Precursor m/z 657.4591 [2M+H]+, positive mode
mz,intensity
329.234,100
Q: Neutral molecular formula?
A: C19H28N4O
Q: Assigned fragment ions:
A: 329.234 C19H29N4O+
Q: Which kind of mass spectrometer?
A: Bruker timsTOF Pro 2
Q: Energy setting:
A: 20 eV
Q: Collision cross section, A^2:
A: 277.4
